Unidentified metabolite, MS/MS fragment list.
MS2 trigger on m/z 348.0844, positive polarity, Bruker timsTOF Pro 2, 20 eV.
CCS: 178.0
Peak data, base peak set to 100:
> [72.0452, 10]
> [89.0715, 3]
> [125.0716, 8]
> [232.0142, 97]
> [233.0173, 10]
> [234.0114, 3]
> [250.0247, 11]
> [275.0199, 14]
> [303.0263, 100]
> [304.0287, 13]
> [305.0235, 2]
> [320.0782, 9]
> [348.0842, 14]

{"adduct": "[M+H]+", "precursor_ion": "C13H14ClF3N5O+", "fragments": "303.0263 C11H7ClF3N4O+; 89.0715 C3H9N2O+; 72.0452 C3H6NO+", "formula": "C13H13ClF3N5O", "rdbe": "8", "groups": "urea, benzene ring, trifluoromethyl, aryl chloride", "smiles": "CN(C)C(=O)NCc1cn(-c2cc(C(F)(F)F)ccc2Cl)nn1"}
